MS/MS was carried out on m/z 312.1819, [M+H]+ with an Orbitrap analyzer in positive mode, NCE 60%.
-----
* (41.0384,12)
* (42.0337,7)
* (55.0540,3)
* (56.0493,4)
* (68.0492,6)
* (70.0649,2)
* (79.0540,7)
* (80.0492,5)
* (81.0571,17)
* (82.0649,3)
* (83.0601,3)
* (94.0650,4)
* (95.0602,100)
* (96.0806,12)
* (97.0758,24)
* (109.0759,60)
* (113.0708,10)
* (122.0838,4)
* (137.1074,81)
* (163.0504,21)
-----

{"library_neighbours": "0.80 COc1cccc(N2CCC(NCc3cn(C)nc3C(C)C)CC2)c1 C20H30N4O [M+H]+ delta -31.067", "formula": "C17H21N5O", "smiles": "CCCn1nc(C)cc1CN(C)C(=O)c1cn2ccccc2n1"}
